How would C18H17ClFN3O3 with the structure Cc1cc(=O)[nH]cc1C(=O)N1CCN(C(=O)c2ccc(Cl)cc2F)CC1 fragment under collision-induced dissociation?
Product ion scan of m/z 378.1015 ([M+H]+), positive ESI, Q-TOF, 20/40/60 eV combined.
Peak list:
80.050	3
108.045	5
128.990	6
136.040	100
156.985	28
243.070	7
378.102	9
